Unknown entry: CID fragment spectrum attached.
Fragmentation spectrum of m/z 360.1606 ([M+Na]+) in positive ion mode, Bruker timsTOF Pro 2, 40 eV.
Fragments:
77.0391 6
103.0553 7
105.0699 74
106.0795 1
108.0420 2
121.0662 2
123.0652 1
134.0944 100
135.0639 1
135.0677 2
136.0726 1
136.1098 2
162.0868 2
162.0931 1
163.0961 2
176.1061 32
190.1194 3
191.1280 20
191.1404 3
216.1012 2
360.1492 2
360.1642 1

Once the [M+Na]+ adduct is accounted for, M = 360.1606 - 22.9892 = 337.1714 Da.
Mass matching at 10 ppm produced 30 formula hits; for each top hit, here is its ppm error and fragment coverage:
C16H21F2N5O -0.1 ppm, 100%
C18H27NO3S +0.6 ppm, 99%
C16H24FN5S -6.7 ppm, 100%
C18H24FNO4 +7.2 ppm, 100%
C14H23N7OS +8.6 ppm, 100%
Tie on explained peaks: C18H27NO3S vs C16H21F2N5O. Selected C18H27NO3S at +0.6 ppm, RDBE 6.
Given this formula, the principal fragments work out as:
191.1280 C10H18NNaO+, loss of C8H9O2S
134.0944 C7H13NNa+, loss of C11H14O3S
105.0699 C8H9+, loss of C10H18NNaO3S
103.0553 C8H7+, loss of C10H20NNaO3S
77.0391 C6H5+, loss of C12H22NNaO3S; phenyl
The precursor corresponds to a C18H27NO3S species with structure Cc1ccccc1CS(=O)(=O)C(C)C(=O)N1CC(C)CC(C)C1.
